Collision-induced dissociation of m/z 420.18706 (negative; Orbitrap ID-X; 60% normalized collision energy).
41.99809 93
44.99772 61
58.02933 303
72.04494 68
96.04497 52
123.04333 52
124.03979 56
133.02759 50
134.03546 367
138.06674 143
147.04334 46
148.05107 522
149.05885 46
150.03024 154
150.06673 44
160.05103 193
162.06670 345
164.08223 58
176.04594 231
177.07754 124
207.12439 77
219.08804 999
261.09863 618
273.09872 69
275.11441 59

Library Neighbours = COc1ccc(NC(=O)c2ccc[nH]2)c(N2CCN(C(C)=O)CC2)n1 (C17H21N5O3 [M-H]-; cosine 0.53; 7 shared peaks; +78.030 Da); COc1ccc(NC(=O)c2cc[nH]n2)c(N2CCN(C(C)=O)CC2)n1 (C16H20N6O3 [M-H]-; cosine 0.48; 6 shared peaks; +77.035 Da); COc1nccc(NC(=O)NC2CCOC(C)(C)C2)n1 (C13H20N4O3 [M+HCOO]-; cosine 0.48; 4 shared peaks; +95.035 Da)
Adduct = [M+HCOO]-
Candidate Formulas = C11H30FN7O2S2 (+0.6 ppm), C19H26FN5S (-1.2 ppm), C13H31ClFN5O2S (+4.7 ppm), C19H23F2N5O (+4.8 ppm), C18H25N5O4 (-4.8 ppm); 30 CHNOPSFCl formulas within 5 ppm
Formula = C18H25N5O4
Precursor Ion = C19H26N5O6-
Fragments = 261.09863 C12H13N4O3-, 148.05107 C7H6N3O-, 134.03546 C6H4N3O-
Diagnostic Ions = 41.99809 = cyanate
Groups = amide; lactam; methoxy; pyridine; piperazine
Smiles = COc1ccc(NC(=O)C2CCNC(=O)C2)c(N2CCN(C(C)=O)CC2)n1
